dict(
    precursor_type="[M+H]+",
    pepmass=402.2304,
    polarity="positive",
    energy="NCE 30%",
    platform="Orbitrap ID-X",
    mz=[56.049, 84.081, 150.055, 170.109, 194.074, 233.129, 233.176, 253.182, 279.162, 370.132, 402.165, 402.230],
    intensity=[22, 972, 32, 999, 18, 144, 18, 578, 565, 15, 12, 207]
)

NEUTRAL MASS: 401.2227
PRECURSOR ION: C21H29FN5O2+
FRAGMENTS: 253.182 C13H22FN4+, 170.109 C8H13FN3+, 84.081 C5H10N+
DIAGNOSTIC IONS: 84.081 = tetrahydropyridinium (piperidine type)
FORMULA: C21H28FN5O2
RDBE: 10
GROUPS: methoxy, aniline nitrogen, urea, benzene ring, piperidine, pyrimidine, aryl fluoride
SMILES: c1cc(NC(=O)N2CCCC(N(C)c3ncnc(C(C)C)c3F)C2)cc(OC)c1
